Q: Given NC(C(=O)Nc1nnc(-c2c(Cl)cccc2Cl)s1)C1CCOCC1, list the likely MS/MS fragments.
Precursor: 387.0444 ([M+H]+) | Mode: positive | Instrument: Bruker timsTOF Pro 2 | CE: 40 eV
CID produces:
245.9657 [1000]
97.0653 [208]
114.0917 [142]
203.9439 [129]
75.0017 [62]
228.9395 [56]
171.9719 [26]
186.9829 [24]
